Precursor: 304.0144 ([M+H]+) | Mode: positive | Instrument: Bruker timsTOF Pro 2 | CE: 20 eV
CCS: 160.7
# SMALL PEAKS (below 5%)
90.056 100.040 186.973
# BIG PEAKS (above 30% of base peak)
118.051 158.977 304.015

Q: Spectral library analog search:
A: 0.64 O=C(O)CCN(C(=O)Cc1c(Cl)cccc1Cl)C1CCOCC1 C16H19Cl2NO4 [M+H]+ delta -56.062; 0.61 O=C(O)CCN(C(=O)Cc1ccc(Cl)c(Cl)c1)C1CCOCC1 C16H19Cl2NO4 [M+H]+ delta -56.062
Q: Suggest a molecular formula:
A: C12H11Cl2NO4
Q: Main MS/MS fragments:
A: 158.977 C7H5Cl2+; 118.051 C4H8NO3+
Q: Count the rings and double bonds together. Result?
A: 7
Q: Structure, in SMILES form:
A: O=C(Cc1c(Cl)cccc1Cl)N1CC(O)(C(=O)O)C1
